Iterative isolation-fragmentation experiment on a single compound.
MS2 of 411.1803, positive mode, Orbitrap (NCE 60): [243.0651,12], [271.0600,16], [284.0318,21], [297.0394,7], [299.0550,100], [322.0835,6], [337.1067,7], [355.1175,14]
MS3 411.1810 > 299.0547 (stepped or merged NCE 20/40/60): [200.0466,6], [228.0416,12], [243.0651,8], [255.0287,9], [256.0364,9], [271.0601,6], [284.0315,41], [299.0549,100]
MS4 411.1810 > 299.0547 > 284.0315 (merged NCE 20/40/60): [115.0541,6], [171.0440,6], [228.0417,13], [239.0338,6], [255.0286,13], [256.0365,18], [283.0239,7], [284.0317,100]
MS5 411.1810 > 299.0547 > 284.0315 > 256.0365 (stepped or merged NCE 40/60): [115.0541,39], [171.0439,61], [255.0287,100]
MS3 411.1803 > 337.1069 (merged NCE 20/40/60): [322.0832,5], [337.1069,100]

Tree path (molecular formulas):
C24H27O6+ -(C8H16)-> C16H11O6+ -(CH3)-> C15H8O6+ -(CO)-> C14H8O5+
C24H27O6+ -(C4H10O)-> C20H17O5+
adduct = [M+H]+
formula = C24H26O6
smiles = COc1c(O)cc2oc3cc4c(c(O)c3c(=O)c2c1CC=C(C)C)CCC(C)(C)O4
name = 3-isomangostin
main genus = Garcinia
